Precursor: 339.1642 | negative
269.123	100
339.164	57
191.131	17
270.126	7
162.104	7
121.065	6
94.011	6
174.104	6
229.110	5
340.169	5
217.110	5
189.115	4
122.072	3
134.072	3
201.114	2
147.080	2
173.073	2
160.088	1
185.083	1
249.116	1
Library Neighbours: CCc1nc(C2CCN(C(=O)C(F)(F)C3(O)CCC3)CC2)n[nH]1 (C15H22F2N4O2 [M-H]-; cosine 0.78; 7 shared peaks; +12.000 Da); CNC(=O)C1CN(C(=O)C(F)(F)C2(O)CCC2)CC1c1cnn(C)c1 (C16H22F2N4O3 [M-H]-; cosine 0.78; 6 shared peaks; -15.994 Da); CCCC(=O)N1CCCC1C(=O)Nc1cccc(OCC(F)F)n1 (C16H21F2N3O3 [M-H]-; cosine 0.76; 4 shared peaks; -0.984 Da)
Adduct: [M-H]-
Neutral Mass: 340.1711
Candidate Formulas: C16H22F2N4O2 (+1.2 ppm), C16H25FN4OS (-5.4 ppm), C15H30Cl2N2O2 (+8.9 ppm); 43 CHNOPSFCl formulas within 10 ppm
Formula: C16H22F2N4O2
Fragments: 269.123 C12H15F2N4O-; 191.131 C10H15N4-; 162.104 C9H12N3-
Smiles: O=C(N1CCCC(c2n[nH]c(C3CC3)n2)C1)C(F)(F)C1(O)CCC1
Instrument: Bruker timsTOF Pro 2
Collision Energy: stepped 20/40/60 eV
Ccs: 176.8
